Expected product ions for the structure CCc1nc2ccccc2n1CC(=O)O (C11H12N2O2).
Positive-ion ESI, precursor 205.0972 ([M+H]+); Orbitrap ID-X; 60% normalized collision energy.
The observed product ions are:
{"productMz": [159.0917,145.0761,131.0604,172.0633,144.0682,146.0839,132.0682,92.0494,160.0996,119.0603,205.0973,117.0573,104.0493,147.0917,143.0605,118.0525,106.0651],
 "h": [100,41,33,11,8,7,7,5,5,4,4,3,3,3,3,2,2],
 "assignment": ["C10H11N2+","C9H9N2+","C8H7N2+","C10H8N2O+","C9H8N2+","C9H10N2+","C8H8N2+","","C10H12N2+","C7H7N2+","C11H13N2O2+","","","C9H11N2+","C9H7N2+","C7H6N2+",""]}
